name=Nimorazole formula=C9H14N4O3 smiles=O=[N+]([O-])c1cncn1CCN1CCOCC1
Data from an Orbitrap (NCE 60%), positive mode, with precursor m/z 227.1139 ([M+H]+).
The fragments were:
41.0387|6 "C3H5+"
42.0339|56 "C2H4N+"
43.0544|2 "C3H7+"
44.0496|3 "C2H6N+"
45.0336|8 "C2H5O+"
56.0496|8 "C3H6N+"
58.0652|5 "C3H8N+"
68.0496|8 "C4H6N+"
70.0652|100 "C4H8N+"
84.0810|26 "C5H10N+"
86.0966|8 "C5H12N+"
100.0760|14 "C5H10NO+"
114.0917|85 "C6H12NO+"
